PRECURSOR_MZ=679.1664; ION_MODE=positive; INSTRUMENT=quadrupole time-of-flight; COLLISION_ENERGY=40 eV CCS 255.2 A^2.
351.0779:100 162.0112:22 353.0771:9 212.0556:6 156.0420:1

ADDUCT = [2M+Na]+
NEUTRAL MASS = 328.0882
FORMULA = C17H16N2O3S
SMILES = COc1ccc(-c2nc(CS(=O)c3cccc(C)c3)no2)cc1
